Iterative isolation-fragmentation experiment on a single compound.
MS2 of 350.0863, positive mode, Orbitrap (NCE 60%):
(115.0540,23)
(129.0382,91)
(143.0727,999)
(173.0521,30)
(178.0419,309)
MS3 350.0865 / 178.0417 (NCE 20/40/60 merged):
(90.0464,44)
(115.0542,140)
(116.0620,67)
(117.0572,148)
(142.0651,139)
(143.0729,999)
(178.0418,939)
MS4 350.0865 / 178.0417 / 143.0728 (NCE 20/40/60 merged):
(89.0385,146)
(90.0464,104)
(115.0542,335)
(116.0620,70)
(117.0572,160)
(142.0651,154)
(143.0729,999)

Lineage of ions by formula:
C17H15ClF2N3O+, minus C7H6F2N2O gives C10H9ClN+, minus Cl gives C10H9N+
ADDUCT	[M+H]+
FORMULA	C17H14ClF2N3O
SMILES	O=C(NCCc1c[nH]c2ccc(Cl)cc12)C(F)(F)c1cccnc1
